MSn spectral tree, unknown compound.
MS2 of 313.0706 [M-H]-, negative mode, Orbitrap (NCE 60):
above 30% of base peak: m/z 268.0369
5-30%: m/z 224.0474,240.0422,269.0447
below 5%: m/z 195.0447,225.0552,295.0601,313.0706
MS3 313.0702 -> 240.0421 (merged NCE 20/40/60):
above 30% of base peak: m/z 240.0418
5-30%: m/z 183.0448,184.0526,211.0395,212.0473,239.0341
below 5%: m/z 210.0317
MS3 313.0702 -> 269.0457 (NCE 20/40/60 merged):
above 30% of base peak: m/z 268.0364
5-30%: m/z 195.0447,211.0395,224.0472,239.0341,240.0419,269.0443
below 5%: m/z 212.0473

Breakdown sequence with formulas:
C17H13O6- -(C3H5O2)-> C14H8O4-
C17H13O6- -(C2H4O)-> C15H9O5-
Formula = C17H14O6
Class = Benzenoids > Anthracenes > Anthraquinones
Np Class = Polyketides > Polycyclic aromatic polyketides > Anthraquinones and anthrones
Smiles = CC(O)Cc1cc(O)c2c(c1)C(=O)c1cc(O)cc(O)c1C2=O
Name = 1,3,8-trihydroxy-6-[(2S)-2-hydroxypropyl]anthracene-9,10-dione
